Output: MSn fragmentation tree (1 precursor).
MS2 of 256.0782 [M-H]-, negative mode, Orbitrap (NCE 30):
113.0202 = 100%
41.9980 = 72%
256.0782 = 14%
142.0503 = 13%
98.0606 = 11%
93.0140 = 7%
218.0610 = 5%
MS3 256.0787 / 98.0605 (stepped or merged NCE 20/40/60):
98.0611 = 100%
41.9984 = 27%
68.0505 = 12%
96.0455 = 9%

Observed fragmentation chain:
C12H12F2NO3-, minus C7H4F2O2 gives C5H8NO-
Q: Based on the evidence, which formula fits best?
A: C12H13F2NO3
Q: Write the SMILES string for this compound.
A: C(CCCC(=O)O)NC(=O)c1cc(F)ccc1F
